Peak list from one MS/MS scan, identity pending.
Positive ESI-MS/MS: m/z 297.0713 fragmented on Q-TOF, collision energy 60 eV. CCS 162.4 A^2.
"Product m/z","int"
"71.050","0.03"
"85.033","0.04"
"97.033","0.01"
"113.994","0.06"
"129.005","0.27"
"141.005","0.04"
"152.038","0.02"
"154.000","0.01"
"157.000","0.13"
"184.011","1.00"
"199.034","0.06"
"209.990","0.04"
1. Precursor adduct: [M+H]+
2. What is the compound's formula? C13H13FN2O3S
3. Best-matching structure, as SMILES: c1(OC)cc(F)cc2sc(NC(=O)C3CCCO3)nc12
